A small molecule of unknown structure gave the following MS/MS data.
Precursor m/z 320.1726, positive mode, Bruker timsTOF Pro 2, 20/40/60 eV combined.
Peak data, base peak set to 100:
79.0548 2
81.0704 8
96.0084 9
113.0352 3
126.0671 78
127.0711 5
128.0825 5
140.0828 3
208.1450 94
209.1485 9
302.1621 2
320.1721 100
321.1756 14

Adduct [M+H]+ -> M = 320.1726 - 1.0073 = 319.1653 Da
A 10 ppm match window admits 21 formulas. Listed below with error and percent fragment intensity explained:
C15H21N5O3 +2.8 ppm, 92%
C10H22ClN9O +5.5 ppm, 94%
C9H22N9O2P +6.0 ppm, 94%
C10H19F2N9O -8.6 ppm, 94%
Tie-break: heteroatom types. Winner C15H21N5O3 (+2.8 ppm, RDBE 8); runner-up C10H22ClN9O needs more element kinds.
The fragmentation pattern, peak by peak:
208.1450 C11H18N3O+, loss of C4H4N2O2
128.0825 C5H10N3O+, loss of C10H12N2O2
126.0671 C5H8N3O+, loss of C10H14N2O2
96.0084 C4H2NO2+, loss of C11H20N4O
81.0704 C6H9+, loss of C9H13N5O3
Interpreted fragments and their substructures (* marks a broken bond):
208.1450 *C1CCCCC1Cc1nn(C)c(=O)n1C
128.0825 *Cc1nn(C)c(=O)n1C
126.0671 *Cc1nn(C)c(=O)n1C
96.0084 *C(=O)c1cocn1
Assigned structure Cn1nc(CC2CCCCC2NC(=O)c2cocn2)n(C)c1=O; molecular formula C15H21N5O3.
